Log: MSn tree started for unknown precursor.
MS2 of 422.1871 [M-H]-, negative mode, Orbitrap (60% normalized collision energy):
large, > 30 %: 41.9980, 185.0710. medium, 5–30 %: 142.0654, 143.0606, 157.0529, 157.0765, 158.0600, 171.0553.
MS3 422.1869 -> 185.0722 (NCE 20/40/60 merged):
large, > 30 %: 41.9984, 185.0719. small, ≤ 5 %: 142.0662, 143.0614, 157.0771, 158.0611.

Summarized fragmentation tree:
C27H24N3O2- -(C16H15NO)-> C11H9N2O-
FORMULA: C27H25N3O2
SMILES: O=C(Cn1cnc(-c2ccccc2)cc1=O)NCCC(c1ccccc1)c1ccccc1
